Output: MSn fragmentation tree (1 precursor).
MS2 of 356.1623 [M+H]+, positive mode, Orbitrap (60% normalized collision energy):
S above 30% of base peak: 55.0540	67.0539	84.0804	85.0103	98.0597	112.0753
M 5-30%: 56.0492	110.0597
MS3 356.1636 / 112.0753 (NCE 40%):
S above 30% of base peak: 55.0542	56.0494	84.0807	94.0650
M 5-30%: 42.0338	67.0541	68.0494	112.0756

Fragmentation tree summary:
C16H26N3O4S+, minus C10H16N2O3S gives C6H10NO+
Top-ranked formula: C16H25N3O4S
Report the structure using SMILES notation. O=C(NC1CSC(C(=O)O)C1)C1CCN(C(=O)N2CCCC2)CC1
What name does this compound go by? rac-(2R,4R)-4-[1-(pyrrolidine-1-carbonyl)piperidine-4-amido]thiolane-2-carboxylic acid
